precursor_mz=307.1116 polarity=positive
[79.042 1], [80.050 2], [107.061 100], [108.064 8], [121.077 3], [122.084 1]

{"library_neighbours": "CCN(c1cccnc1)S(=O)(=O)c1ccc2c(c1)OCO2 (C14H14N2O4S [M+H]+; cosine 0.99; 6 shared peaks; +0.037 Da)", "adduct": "[M+H]+", "formula": "C15H18N2O3S", "rdbe": "8", "smiles": "CCOc1ccc(S(=O)(=O)N(CC)c2cccnc2)cc1", "instrument": "Bruker timsTOF Pro 2", "collision_energy": "40 eV", "ccs": "174.0"}
